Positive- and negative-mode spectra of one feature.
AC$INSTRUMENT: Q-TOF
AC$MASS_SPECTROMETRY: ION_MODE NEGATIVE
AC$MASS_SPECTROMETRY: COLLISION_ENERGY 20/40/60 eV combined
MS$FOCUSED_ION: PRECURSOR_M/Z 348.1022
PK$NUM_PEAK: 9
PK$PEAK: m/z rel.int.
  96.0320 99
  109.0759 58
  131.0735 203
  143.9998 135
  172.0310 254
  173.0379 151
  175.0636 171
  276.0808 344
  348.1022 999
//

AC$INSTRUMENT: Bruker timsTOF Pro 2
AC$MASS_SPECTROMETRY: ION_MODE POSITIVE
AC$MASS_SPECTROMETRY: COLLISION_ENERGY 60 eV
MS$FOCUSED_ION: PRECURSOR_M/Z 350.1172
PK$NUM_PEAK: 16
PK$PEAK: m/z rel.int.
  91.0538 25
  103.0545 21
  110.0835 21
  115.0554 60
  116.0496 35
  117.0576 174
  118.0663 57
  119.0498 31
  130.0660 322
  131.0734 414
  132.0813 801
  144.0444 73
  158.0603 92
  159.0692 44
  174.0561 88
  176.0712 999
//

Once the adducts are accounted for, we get 349.1095 from 348.1022 as [M-H]-; 349.1099 from 350.1172 as [M+H]+.
1. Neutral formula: C16H19N3O4S
2. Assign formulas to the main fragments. from the [M-H]- precursor, 276.0808 C13H14N3O2S-; 175.0636 C10H9NO2-; 173.0379 C6H9N2O2S-; 172.0310 C6H8N2O2S-; 143.9998 C4H4N2O2S-
3. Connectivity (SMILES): CCn1cc(S(=O)(=O)N2CCCc3c(C(=O)O)cccc32)nc1C
